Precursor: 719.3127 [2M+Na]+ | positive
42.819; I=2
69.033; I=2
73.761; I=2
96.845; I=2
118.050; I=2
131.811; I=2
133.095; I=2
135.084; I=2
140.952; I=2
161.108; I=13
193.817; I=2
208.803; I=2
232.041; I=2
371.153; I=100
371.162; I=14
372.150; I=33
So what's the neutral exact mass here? 348.1620
Composition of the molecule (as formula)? C17H24N4O2S
Can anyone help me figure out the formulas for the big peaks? 161.108 C10H13N2+
Molecular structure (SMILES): CCn1nc(C)c(S(=O)(=O)N(C2CC2)C(C)c2ccccn2)c1C
MS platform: Bruker timsTOF Pro 2
Energy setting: 20/40/60 eV combined
Collision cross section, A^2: 262.1
